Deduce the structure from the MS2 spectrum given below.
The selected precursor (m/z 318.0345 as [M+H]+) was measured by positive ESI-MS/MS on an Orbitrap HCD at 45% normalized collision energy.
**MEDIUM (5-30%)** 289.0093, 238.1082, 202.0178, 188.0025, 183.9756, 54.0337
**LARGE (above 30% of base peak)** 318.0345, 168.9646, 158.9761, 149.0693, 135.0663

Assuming [M+H]+, what neutral mass results? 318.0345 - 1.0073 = 317.0272 Da.
The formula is C13H12BrN5 (-1.2 ppm, RDBE 10).
Fragment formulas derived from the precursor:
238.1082 C13H12N5+, loss of hydrogen bromide (BrH)
183.9756 C7H7BrN+, loss of C6H6N4
168.9646 C7H6Br+, loss of C6H7N5
149.0693 C6H7N5+, loss of C7H6Br
135.0663 C6H7N4+, loss of C7H6BrN
The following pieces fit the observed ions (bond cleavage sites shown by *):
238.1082 *c1ccc(CNc2ccc3nnc(C)n3n2)cc1
183.9756 *NCc1ccc(Br)cc1
168.9646 *Cc1ccc(Br)cc1
149.0693 *Nc1ccc2nnc(C)n2n1
The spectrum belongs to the C13H12BrN5 compound c1(CNc2ccc3nnc(C)n3n2)ccc(Br)cc1.
